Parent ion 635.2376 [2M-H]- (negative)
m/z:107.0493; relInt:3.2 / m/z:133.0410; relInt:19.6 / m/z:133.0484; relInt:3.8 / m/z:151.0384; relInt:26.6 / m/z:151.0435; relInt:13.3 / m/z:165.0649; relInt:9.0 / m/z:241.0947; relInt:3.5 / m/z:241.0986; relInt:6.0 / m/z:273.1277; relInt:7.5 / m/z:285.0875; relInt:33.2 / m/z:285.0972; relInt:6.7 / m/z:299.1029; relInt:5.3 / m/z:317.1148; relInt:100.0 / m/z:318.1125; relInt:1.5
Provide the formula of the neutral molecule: C16H18N2O5
Sum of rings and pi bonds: 9
Structure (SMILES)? COC(=O)Nc1cccc(NC(=O)C2CC=CCC2C(=O)O)c1
Instrument: Bruker timsTOF Pro 2
Energy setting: stepped 20/40/60 eV
Collision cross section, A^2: 234.2
